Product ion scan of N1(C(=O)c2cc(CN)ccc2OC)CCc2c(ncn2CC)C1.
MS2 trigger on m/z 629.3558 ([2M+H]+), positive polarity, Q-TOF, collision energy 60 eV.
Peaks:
149.0601|100
119.0497|24
119.0539|12
298.1555|9
